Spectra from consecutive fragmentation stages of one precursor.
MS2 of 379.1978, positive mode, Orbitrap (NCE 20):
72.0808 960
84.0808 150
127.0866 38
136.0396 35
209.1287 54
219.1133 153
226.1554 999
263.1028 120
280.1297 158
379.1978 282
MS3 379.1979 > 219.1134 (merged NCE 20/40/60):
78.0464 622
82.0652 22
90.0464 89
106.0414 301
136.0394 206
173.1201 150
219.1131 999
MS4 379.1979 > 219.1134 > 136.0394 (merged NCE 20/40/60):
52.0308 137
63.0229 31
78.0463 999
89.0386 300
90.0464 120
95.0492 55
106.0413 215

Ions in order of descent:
C18H27N4O5+ -(C6H12N2O3)-> C12H15N2O2+ -(C5H9N)-> C7H6NO2+
- Determine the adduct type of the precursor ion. [M+H]+
- What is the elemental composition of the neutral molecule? C18H26N4O5
- Write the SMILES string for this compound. c1cc([N+](=O)[O-])ccc1COC(=O)NCCCCC(N)C(=O)N1CCCC1
